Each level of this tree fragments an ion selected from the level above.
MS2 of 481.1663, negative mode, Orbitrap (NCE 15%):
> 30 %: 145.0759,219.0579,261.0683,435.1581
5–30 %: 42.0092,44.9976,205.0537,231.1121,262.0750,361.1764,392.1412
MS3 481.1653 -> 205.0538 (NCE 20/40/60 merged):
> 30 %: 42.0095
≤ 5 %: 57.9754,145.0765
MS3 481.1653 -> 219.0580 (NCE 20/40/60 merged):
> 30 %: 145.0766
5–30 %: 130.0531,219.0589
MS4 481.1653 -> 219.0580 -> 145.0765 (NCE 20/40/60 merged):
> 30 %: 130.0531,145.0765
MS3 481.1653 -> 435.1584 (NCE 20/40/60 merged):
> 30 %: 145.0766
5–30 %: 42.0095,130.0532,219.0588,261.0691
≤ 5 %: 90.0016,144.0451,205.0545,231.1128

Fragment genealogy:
C23H25N6O4S- -(C14H16NO4)-> C9H9N5S- -(N3S)-> C9H9N2-
C23H25N6O4S- -(CH2O2)-> C22H23N6O2S-
Question: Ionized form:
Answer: [M+HCOO]-
Question: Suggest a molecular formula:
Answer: C22H24N6O2S
Question: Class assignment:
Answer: Tetrazoles
Question: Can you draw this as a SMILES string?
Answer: CCc1ccccc1-n1nnnc1SCC(=O)NCCc1c[nH]c2cc(OC)ccc12
Question: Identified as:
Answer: 2-[1-(2-ethylphenyl)tetrazol-5-yl]sulfanyl-N-[2-(6-methoxy-1H-indol-3-yl)ethyl]acetamide
